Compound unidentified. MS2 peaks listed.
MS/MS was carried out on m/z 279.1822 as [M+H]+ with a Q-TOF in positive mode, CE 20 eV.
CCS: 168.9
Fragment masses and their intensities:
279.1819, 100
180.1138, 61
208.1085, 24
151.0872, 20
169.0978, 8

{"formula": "C14H22N4O2", "smiles": "C1CCN(C(=O)CNC(=O)Cn2ccnc2CCC)C1"}
